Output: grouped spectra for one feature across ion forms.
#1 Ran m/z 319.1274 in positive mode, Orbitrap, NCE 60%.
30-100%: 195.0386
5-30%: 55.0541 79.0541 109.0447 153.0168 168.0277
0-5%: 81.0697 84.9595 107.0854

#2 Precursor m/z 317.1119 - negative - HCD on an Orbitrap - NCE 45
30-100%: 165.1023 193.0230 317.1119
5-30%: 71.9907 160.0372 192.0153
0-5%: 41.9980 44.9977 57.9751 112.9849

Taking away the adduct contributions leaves 318.1201 from 319.1274 as [M+H]+; 318.1192 from 317.1119 as [M-H]-.
Which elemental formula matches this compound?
C17H19FN2OS
Major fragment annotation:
from the [M+H]+ precursor, 195.0386 C9H8FN2S+; 109.0447 C7H6F+; 79.0541 C6H7+; 55.0541 C4H7+
What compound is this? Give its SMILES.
O=C(CCC1CCCC1)Nc1nc(-c2ccc(F)cc2)cs1
